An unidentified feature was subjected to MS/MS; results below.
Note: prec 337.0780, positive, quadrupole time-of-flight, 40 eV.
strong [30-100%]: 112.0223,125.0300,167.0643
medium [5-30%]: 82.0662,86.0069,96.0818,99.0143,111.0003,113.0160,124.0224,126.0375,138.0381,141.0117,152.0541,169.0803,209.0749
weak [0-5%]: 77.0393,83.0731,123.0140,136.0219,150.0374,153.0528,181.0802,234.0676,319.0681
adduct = [M+H]+
formula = C16H17ClN2O2S
smiles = O=C(COc1ccc(Cl)cc1)N1CCC(c2nccs2)CC1
name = 2-(4-chlorophenoxy)-1-[4-(1,3-thiazol-2-yl)piperidin-1-yl]ethan-1-one
